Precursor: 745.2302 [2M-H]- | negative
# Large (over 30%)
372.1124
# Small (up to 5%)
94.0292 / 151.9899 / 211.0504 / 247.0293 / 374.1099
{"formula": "C19H20ClN3O3", "fragments": "372.1124 C19H19ClN3O3-; 151.9899 C7H3ClNO-", "smiles": "O=C(Nc1ccc(Cl)c(C(=O)NC2CCCCC2)c1)c1cc[nH]c(=O)c1", "name": "N-[4-chloro-3-(cyclohexylcarbamoyl)phenyl]-2-oxo-1,2-dihydropyridine-4-carboxamide", "instrument": "Bruker timsTOF Pro 2", "collision_energy": "60 eV", "ccs": "269.9"}
